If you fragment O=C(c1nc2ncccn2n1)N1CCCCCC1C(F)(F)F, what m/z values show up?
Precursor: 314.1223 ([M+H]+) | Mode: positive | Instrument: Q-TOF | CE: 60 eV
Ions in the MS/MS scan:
68.026|5 79.030|71 92.025|58 98.022|4(C2H3F3N+) 105.033|4(C7H5O+) 109.045|6 119.036|7 121.051|4(C5H5N4+) 127.036|2 129.052|2 147.031|100(C6H3N4O+) 152.069|5(C6H9F3N+) 166.084|3(C7H11F3N+)
CCS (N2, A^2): 165.7
